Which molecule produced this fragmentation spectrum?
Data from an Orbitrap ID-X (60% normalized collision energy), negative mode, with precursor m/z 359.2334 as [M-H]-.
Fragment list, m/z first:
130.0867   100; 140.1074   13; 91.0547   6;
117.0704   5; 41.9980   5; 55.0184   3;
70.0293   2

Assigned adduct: [M-H]-. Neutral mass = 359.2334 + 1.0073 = 360.2407 Da.
Considering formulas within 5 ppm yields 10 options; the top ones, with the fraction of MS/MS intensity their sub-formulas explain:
C11H30F2N8O3 -0.6 ppm, 75%
C15H33N6O2P +1.2 ppm, 100%
C21H32N2O3 -1.7 ppm, 100%
C14H29FN8O2 +2.6 ppm, 100%
C18H33FN2O4 -4.9 ppm, 96%
Result: C21H32N2O3 (-1.7 ppm, RDBE 7). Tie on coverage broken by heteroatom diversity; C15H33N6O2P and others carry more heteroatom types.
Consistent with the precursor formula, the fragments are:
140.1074 C8H14NO-, loss of C13H17NO2
130.0867 C6H12NO2-, loss of C15H19NO
117.0704 C9H9-, loss of C12H22N2O3
91.0547 C7H7-, loss of C14H24N2O3
55.0184 C3H3O-, loss of C18H28N2O2
41.9980 CNO-, loss of C20H31NO2; cyanate
Substructure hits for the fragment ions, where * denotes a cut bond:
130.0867 *NC(C(=O)O)C(C)CC
91.0547 *Cc1ccccc1
55.0184 *C(=O)C(*)C
Confirmed: CCC(C)C(NC(=O)C(C)N1CCC(Cc2ccccc2)CC1)C(=O)O (C21H32N2O3).
